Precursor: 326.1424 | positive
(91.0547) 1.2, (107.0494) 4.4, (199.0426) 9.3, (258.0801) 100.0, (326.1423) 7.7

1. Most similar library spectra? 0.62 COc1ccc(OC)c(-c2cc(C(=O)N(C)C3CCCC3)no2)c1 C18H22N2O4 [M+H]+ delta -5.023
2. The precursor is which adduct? [M+H]+
3. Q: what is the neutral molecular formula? C16H23NO4S
4. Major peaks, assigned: 258.0801 C11H16NO4S+, 199.0426 C9H11O3S+, 107.0494 C7H7O+
5. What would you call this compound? 2-{4-[({5-oxaspiro[3.4]octan-7-yl}amino)methyl]benzenesulfonyl}ethan-1-ol
6. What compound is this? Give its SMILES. O=S(=O)(CCO)c1ccc(CNC2COC3(CCC3)C2)cc1
7. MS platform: Bruker timsTOF Pro 2
8. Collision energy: 20 eV
9. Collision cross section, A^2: 187.1
